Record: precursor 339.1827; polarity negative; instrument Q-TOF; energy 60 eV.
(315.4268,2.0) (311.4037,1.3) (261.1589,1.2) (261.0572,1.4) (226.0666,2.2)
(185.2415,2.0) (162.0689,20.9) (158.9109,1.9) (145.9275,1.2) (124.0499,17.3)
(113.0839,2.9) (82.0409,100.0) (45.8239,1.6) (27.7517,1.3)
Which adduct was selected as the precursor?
[M-H]-
Q: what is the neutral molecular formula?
C19H24N4O2
Assign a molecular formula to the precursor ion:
C19H23N4O2-
Assign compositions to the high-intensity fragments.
162.0689 C8H8N3O-, 124.0499 C5H6N3O-, 82.0409 C3H4N3-
Annotated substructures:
amide; benzene ring; pyrazole
Which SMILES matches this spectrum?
CC(=O)NC(CC(=O)Nc1ccnn1C1CCCC1)c1ccccc1
